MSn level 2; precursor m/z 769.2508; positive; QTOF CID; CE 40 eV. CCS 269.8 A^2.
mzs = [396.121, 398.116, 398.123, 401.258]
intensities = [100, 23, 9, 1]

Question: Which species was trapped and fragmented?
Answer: [2M+Na]+
Question: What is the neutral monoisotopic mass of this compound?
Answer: 373.1306
Question: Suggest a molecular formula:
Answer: C18H20ClN5O2
